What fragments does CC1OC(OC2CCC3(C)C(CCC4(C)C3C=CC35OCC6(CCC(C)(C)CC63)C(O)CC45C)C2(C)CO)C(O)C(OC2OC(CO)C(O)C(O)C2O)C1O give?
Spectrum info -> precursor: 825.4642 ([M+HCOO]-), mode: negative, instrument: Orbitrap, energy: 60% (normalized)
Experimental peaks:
30-100% at m/z 59.0134 [C2H3O2-] 71.0134 [C3H3O2-] 85.0291 [C4H5O2-] 101.0240 [C4H5O3-].
5-30% at m/z 73.0290 [C3H5O2-] 83.0134 [C4H3O2-] 89.0239 [C3H5O3-] 97.0291 [C5H5O2-] 99.0447 [C5H7O2-] 109.0290 [C6H5O2-] 113.0241 [C5H5O3-] 439.3202 [C29H43O3-].
